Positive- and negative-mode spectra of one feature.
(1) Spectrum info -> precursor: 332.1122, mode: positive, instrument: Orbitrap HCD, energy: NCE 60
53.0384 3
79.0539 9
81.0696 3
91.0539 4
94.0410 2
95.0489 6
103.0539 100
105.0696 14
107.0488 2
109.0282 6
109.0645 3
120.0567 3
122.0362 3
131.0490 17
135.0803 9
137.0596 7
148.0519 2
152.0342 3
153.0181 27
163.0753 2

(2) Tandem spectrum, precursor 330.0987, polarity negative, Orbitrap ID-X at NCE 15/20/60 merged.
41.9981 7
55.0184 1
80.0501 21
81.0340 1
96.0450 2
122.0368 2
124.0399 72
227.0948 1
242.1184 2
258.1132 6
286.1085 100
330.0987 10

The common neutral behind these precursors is 331.1049 from 332.1122 as [M+H]+, 331.1060 from 330.0987 as [M-H]-.
Molecular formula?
C17H17NO6
Formula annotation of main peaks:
from the [M-H]- precursor, 286.1085 C16H16NO4-, 258.1132 C15H16NO3-, 124.0399 C6H6NO2-, 80.0501 C5H6N-, 41.9981 CNO-
Enter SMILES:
COc1cccc2c1OCC(NC(=O)c1cc(C)c(C(=O)O)o1)C2
